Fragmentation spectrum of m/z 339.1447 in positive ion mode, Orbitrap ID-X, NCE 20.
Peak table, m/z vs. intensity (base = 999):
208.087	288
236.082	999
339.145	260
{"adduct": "[M+H]+", "formula": "C18H18N4O3", "fragments": "236.082 C14H10N3O+, 208.087 C13H10N3+", "rdbe": "12", "smiles": "CCOC(=O)CNC(=O)Cn1c(-c2cccnc2)nc2ccccc21"}
